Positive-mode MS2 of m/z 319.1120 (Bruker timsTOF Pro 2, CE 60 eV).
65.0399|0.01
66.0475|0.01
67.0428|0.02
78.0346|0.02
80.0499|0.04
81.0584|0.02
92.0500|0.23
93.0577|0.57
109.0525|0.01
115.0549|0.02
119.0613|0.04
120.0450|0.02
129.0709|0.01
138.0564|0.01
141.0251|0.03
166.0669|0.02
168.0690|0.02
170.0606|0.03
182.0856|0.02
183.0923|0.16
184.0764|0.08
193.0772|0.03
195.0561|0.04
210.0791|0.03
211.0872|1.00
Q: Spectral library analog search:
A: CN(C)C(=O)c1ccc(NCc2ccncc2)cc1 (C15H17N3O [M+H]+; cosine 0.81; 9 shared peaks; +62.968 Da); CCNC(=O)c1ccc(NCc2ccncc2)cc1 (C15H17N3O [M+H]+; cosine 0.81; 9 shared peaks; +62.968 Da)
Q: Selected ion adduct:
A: [M+H]+
Q: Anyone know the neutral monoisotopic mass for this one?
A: 318.1038
Q: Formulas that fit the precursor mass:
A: C11H21F2O6P (+1.1 ppm), C16H18N2O3S (+2.9 ppm), C15H17F3O4 (-10.0 ppm); 66 CHNOPSFCl formulas within 10 ppm
Q: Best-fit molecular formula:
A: C16H18N2O3S
Q: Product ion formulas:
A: 211.0872 C13H11N2O+, 93.0577 C6H7N+, 92.0500 C6H6N+
Q: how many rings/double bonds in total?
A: 9
Q: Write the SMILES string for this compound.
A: Cc1ccc(C(=O)Nc2ccccc2S(=O)(=O)C(C)C)cn1
Q: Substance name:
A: 6-methyl-N-[2-(propane-2-sulfonyl)phenyl]pyridine-3-carboxamide
